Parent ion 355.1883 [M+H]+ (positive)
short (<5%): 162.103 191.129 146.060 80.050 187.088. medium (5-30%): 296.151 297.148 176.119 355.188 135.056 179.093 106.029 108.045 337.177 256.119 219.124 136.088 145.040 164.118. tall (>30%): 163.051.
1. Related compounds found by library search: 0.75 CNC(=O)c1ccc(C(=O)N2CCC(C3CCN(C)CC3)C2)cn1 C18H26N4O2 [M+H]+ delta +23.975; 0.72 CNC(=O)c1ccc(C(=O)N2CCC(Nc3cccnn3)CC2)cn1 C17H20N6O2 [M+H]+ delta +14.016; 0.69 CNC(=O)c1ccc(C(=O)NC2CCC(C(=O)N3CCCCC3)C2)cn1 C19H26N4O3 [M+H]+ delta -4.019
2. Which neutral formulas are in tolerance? C16H31ClO6 (+0.3 ppm), C18H22N6O2 (+1.7 ppm), C23H24F2O (+4.2 ppm), C20H28F2OS (-5.3 ppm), C15H28F2N2O3S (+6.1 ppm); 52 CHNOPSFCl formulas within 10 ppm
3. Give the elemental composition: C18H22N6O2
4. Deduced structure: CNC(=O)c1ccc(C(=O)N2CCCC(c3nncn3C3CC3)C2)cn1
5. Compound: 5-[3-(4-cyclopropyl-4H-1,2,4-triazol-3-yl)piperidine-1-carbonyl]-N-methylpyridine-2-carboxamide
6. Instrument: Bruker timsTOF Pro 2
7. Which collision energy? 40 eV
8. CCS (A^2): 190.8
